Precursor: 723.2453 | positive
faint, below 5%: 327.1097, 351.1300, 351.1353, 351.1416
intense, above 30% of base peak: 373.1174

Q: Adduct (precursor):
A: [2M+Na]+
Q: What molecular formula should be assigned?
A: C17H19FN2O5
Q: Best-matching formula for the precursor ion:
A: C34H38F2N4NaO10+
Q: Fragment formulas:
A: 373.1174 C17H19FN2NaO5+
Q: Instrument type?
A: Bruker timsTOF Pro 2
Q: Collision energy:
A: 40 eV
Q: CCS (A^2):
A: 244.7
